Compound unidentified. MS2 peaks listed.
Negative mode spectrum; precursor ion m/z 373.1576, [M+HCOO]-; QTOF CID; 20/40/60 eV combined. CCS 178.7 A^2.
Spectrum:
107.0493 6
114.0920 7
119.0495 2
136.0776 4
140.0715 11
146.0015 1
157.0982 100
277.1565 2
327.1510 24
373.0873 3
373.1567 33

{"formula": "C16H22F2N2O3", "smiles": "O=C(NCCc1ccccc1OC(F)F)NC1CCCCC1O", "name": "1-{2-[2-(difluoromethoxy)phenyl]ethyl}-3-(2-hydroxycyclohexyl)urea"}
